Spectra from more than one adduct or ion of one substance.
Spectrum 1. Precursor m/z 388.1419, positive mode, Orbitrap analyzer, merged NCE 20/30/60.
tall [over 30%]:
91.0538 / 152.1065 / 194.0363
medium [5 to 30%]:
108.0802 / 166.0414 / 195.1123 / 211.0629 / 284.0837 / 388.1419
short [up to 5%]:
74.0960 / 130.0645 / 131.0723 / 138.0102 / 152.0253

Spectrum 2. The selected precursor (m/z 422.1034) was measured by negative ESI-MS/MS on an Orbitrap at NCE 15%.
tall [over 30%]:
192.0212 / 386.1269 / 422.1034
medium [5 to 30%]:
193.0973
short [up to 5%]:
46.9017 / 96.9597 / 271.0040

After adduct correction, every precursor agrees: 387.1346 from 388.1419 as [M+H]+; 387.1340 from 422.1034 as [M+Cl]-.
{"formula": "C20H22ClN3O3", "fragments": "from the [M+H]+ precursor, 211.0629 C10H12ClN2O+; 195.1123 C10H15N2O2+; 194.0363 C10H9ClNO+; 152.1065 C9H14NO+; 91.0538 C7H7+", "smiles": "O=C(NC1CC(=O)N(c2ccc(Cl)cc2)C1)N(CCO)Cc1ccccc1"}
